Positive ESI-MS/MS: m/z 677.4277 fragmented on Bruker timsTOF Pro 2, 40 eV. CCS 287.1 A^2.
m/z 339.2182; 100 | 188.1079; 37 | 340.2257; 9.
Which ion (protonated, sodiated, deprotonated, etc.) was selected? [2M+H]+. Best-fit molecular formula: C20H26N4O. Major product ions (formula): 339.2182 C20H27N4O+, 188.1079 C12H14NO+. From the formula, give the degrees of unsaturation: 10. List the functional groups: amide, aniline nitrogen, benzene ring, piperidine, imidazole. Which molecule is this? 3-(1H-imidazol-2-yl)-1-[4-(piperidin-1-yl)benzoyl]piperidine. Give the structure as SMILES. O=C(c1ccc(N2CCCCC2)cc1)N1CCCC(c2ncc[nH]2)C1.
